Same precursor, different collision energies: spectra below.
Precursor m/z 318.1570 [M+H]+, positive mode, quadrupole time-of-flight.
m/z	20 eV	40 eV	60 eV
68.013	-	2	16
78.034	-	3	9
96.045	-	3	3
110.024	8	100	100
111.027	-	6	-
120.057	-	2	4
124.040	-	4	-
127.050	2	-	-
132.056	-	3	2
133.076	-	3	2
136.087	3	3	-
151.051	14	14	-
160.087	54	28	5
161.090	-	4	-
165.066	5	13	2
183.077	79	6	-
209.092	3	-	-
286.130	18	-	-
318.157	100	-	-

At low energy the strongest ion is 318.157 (C15H20N5O3+), but at high energy 110.024 (C5H4NO2+) outgrows it.
Which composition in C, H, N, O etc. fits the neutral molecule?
C15H19N5O3
Report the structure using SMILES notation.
COC1CC(c2nc(C3CC3)n[nH]2)N(C(=O)c2ncoc2C)C1
